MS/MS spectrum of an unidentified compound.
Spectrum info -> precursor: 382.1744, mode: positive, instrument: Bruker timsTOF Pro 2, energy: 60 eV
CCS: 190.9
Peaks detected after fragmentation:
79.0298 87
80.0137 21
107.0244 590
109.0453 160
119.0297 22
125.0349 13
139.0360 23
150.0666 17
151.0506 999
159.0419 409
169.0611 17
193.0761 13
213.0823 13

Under [M+H]+, neutral M equals 382.1744 - 1.0073 = 381.1671 Da.
Elemental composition C19H22F3N3O2 (+1.9 ppm, RDBE 9), picked from 82 formulas within 10 ppm.
Taking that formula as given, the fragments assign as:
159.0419 C8H6F3+, loss of C11H17N3O2
151.0506 C7H7N2O2+, loss of C12H16F3N
109.0453 C7H6F+, loss of C12H17F2N3O2
107.0244 C5H3N2O+, loss of C14H20F3NO
With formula C19H22F3N3O2, the structure that explains the spectrum is CC(C)CN(Cc1cccc(C(F)(F)F)c1)C(=O)c1cn2c(n1)COCC2.
